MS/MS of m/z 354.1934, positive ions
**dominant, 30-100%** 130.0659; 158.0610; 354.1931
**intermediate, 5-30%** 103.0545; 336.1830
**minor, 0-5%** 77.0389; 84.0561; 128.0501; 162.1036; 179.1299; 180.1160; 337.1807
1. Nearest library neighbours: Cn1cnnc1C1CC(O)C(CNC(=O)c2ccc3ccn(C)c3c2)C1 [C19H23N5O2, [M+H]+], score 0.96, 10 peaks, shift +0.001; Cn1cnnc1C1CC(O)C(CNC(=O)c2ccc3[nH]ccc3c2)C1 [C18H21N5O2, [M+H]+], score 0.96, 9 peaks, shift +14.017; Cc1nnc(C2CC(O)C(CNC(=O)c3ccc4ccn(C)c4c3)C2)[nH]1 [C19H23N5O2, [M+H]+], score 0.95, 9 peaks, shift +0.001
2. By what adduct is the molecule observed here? [M+H]+
3. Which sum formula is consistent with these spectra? C19H23N5O2
4. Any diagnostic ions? 77.0389 = phenyl
5. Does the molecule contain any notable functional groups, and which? amide; alcohol; benzene ring; indole
6. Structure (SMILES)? Cn1cnnc1C1CC(O)C(CNC(=O)c2cccc3c2ccn3C)C1
7. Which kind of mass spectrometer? Bruker timsTOF Pro 2
8. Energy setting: 20/40/60 eV combined
9. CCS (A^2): 187.5
